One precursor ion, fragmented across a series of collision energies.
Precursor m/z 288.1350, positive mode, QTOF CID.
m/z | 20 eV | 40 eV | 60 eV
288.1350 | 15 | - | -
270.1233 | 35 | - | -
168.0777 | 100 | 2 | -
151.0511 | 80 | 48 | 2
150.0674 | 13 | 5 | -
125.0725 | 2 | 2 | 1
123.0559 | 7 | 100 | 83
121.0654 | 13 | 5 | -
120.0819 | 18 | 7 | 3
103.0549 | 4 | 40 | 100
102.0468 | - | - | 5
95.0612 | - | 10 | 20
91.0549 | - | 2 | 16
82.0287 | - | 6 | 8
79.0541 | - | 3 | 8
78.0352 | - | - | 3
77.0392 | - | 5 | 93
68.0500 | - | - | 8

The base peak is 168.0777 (C7H10N3O2+) when the collision energy is low and 103.0549 (C8H7+) when it is high.
adduct: [M+H]+
fragments: 270.1233 C15H16N3O2+; 168.0777 C7H10N3O2+; 151.0511 C7H7N2O2+; 150.0674 C7H8N3O+; 123.0559 C6H7N2O+; 121.0654 C8H9O+; 120.0819 C8H10N+; 103.0549 C8H7+
formula: C15H17N3O3
smiles: Cc1nc(C(=O)NC(CO)c2ccccc2)c(=O)[nH]c1C
name: N-(2-hydroxy-1-phenylethyl)-5,6-dimethyl-3-oxo-3,4-dihydropyrazine-2-carboxamide
